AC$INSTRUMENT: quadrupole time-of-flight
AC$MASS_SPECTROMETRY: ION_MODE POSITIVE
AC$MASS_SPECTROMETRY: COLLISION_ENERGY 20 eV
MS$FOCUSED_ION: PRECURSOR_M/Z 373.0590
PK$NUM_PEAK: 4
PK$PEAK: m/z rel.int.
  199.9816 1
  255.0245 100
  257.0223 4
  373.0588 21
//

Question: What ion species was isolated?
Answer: [M+H]+
Question: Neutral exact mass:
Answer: 372.0510
Question: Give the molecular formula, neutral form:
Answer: C13H15BrF2N6
Question: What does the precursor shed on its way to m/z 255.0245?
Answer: C4H4F2N2
Question: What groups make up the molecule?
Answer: tertiary amine, piperazine, imidazole, pyrimidine, aryl bromide
Question: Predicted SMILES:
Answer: FC(F)n1ccnc1CN1CCN(c2ncc(Br)cn2)CC1
Question: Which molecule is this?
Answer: 5-bromo-2-(4-{[1-(difluoromethyl)-1H-imidazol-2-yl]methyl}piperazin-1-yl)pyrimidine
